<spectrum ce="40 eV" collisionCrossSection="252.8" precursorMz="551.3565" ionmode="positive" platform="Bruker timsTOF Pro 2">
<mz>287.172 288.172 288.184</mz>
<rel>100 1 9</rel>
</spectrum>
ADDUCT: [2M+Na]+
NEUTRAL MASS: 264.1838
FORMULA: C15H24N2O2
